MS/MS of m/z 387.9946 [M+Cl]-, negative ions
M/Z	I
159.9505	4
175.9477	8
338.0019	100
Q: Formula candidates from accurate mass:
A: C13H17Cl2NO4S (-1.0 ppm), C12H14ClF2N3OS2 (+4.8 ppm), C10H10F2N3O7P (+7.8 ppm), C15H13ClNO5P (+9.1 ppm); 128 CHNOPSFCl formulas within 10 ppm
Q: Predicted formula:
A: C13H17Cl2NO4S
Q: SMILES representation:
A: COc1cc(Cl)c(S(=O)(=O)N2CC(C)C(CO)C2)cc1Cl
Q: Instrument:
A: Bruker timsTOF Pro 2
Q: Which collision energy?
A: 20/40/60 eV combined
Q: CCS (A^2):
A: 174.2
